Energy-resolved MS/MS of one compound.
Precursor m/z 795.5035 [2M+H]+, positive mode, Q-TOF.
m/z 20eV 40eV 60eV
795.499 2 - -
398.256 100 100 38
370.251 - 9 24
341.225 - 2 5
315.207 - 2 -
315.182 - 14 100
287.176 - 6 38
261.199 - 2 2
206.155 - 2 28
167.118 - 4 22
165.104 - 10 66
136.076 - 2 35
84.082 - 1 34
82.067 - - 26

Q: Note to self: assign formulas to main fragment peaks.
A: 398.256 C22H32N5O2+; 206.155 C13H20NO+; 136.076 C8H10NO+; 84.082 C5H10N+; 82.067 C5H8N+
Q: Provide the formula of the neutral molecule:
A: C22H31N5O2
Q: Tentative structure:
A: Cc1c(C(=O)N2CCC(OCCCc3ccccc3)C2)nnn1C1CCNCC1
Q: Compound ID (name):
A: 4-{5-methyl-4-[3-(3-phenylpropoxy)pyrrolidine-1-carbonyl]-1H-1,2,3-triazol-1-yl}piperidine
